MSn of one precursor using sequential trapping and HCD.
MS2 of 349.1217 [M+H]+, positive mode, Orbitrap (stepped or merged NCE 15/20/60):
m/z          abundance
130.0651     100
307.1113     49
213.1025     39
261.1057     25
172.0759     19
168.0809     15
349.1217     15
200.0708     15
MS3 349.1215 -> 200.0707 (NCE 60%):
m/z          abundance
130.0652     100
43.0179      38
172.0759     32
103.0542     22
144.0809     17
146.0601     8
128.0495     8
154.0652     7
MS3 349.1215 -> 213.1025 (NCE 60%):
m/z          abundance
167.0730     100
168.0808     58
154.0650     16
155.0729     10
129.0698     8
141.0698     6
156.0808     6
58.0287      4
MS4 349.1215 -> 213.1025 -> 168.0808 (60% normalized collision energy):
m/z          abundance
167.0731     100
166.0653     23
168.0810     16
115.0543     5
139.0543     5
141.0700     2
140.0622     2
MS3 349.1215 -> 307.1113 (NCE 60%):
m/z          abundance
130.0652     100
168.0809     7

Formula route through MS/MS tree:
C17H21N2O4S+ -(C5H11NO2S)-> C12H10NO2+
C17H21N2O4S+ -(C4H8O3S)-> C13H13N2O+ -(CH3NO)-> C12H10N+
C17H21N2O4S+ -(C2H2O)-> C15H19N2O3S+
Question: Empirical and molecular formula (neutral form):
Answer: C17H20N2O4S
Question: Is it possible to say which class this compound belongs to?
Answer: Organic acids and derivatives > Carboxylic acids and derivatives > Amino acids, peptides, and analogues
Question: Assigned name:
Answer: EiM08-11071
Question: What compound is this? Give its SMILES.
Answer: CSCCC(NC(=O)Cn1cc(C(C)=O)c2ccccc21)C(=O)O
